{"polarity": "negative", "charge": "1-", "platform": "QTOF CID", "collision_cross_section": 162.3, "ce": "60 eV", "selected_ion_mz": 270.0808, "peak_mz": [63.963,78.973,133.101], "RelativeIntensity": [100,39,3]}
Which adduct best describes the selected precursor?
[M-H]-
Neutral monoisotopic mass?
271.0878
Molecular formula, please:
C12H17NO4S
What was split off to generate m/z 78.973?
C12H15O2
Contained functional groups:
carboxylic acid; sulfonamide; benzene ring
Give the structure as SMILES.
Cc1cc(C)c(C)c(S(=O)(=O)NCC(=O)O)c1C
Name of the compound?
2-(2,3,5,6-tetramethylbenzenesulfonamido)acetic acid
